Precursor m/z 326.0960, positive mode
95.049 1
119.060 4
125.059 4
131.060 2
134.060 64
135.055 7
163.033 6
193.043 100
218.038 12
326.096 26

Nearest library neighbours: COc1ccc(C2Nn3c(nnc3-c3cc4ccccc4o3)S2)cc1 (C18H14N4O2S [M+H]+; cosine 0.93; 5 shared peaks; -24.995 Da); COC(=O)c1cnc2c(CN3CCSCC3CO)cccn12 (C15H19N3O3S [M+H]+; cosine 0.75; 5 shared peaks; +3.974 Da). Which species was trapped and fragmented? [M+H]+. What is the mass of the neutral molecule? 325.0885. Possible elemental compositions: C11H14F3N3O5 (+0.5 ppm), C17H15N3O2S (+0.7 ppm), C16H20ClNO2S (-4.9 ppm); 33 CHNOPSFCl formulas within 5 ppm. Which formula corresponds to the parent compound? C17H15N3O2S. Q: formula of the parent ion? C17H16N3O2S+. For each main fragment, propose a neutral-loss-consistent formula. 218.038 C10H8N3OS+, 193.043 C9H9N2OS+, 163.033 C8H7N2S+, 134.060 C8H8NO+, 119.060 C7H7N2+. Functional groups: lactam; methoxy; thioether; benzene ring. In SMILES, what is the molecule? COc1ccc(C=NN=C2SCC(=O)N2c2ccccc2)cc1. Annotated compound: 4-methoxybenzaldehyde (4-oxo-3-phenyl-1,3-thiazolidin-2-ylidene)hydrazone. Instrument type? Orbitrap ID-X. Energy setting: 30% (normalized).
